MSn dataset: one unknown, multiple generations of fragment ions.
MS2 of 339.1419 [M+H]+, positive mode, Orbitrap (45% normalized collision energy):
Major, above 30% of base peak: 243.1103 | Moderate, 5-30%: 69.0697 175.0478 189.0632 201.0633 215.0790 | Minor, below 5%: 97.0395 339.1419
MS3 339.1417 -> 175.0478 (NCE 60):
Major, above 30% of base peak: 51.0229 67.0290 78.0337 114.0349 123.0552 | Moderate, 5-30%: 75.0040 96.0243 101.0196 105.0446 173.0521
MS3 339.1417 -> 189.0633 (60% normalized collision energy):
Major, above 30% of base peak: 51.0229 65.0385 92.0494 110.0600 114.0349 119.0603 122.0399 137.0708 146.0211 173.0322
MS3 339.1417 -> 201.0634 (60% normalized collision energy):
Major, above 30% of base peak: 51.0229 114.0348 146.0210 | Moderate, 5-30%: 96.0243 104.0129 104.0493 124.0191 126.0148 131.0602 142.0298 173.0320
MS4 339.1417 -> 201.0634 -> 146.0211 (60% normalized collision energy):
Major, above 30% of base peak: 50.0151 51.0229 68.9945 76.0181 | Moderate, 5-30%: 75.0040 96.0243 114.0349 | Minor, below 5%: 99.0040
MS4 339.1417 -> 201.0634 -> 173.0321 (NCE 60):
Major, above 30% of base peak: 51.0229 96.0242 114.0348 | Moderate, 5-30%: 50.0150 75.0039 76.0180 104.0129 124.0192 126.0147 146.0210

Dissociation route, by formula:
C16H18F3N4O+ -(C9H12N2O)-> C7H6F3N2+
C16H18F3N4O+ -(C8H10N2O)-> C8H8F3N2+
C16H18F3N4O+ -(C7H10N2O)-> C9H8F3N2+ -(C3H5N)-> C6H3F3N+
C16H18F3N4O+ -(C7H10N2O)-> C9H8F3N2+ -(C2H4)-> C7H4F3N2+
1. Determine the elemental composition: C16H17F3N4O
2. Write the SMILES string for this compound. FC(F)(F)c1cc(N2CCC(COc3cnccn3)CC2)ccn1
